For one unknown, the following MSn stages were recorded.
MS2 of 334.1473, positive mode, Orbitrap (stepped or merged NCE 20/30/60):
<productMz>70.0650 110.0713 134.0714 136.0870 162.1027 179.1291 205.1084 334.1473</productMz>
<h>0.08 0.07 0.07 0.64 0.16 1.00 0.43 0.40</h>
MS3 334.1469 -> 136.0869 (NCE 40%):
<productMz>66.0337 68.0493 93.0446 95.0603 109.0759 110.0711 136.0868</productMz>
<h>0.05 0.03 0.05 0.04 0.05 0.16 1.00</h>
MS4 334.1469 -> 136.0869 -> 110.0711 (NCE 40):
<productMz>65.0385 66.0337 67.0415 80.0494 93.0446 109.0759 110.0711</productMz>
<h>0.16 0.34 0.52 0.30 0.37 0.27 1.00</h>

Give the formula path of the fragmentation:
C16H18F2N5O+ -(C9H8F2N2O)-> C7H10N3+ -(C2H2)-> C5H8N3+
adduct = [M+H]+
formula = C16H17F2N5O
smiles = Cc1ccc(N2CCN(C(=O)Nc3cc(F)cc(F)c3)CC2)nn1
